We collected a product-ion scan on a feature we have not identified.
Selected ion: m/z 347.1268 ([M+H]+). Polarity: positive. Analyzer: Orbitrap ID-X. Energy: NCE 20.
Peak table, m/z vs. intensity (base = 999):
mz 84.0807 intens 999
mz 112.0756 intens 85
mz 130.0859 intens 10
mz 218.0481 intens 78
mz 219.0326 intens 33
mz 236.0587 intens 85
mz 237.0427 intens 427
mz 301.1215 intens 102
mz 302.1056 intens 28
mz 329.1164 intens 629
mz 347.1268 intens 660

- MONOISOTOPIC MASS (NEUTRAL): 346.1197
- Elemental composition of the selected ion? C17H20ClN4O2+
- Note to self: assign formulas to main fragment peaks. 329.1164 C17H18ClN4O+; 301.1215 C16H18ClN4+; 236.0587 C11H11ClN3O+; 219.0326 C11H8ClN2O+; 218.0481 C11H9ClN3+; 112.0756 C6H10NO+; 84.0807 C5H10N+
- Assign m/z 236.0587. C11H11ClN3O+
- Which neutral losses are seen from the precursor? H2O (water) to 329.1164
- Empirical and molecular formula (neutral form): C17H19ClN4O2
- RDB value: 10
- Which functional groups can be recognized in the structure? amide, lactam, benzene ring, pyrazole, aryl chloride
- Proposed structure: Cc1cc(C(=O)NC2CCCCNC2=O)nn1-c1ccccc1Cl
